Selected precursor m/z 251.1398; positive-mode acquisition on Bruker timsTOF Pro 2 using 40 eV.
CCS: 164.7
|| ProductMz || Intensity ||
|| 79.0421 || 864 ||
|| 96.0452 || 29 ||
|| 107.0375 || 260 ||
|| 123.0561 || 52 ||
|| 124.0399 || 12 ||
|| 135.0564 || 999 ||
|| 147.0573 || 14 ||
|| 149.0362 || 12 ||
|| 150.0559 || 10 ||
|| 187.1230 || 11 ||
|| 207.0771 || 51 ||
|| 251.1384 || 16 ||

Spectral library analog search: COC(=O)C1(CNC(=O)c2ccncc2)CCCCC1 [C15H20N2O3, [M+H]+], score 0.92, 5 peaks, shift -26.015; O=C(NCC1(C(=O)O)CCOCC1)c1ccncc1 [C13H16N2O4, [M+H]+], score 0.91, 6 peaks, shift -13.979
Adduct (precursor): [M+H]+
Determine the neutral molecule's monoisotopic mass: 250.1317
Molecular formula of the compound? C13H18N2O3
What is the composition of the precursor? C13H19N2O3+
Resolved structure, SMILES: CCC(CC)(CNC(=O)c1ccncc1)C(=O)O
Assigned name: 2-ethyl-2-{[(pyridin-4-yl)formamido]methyl}butanoic acid
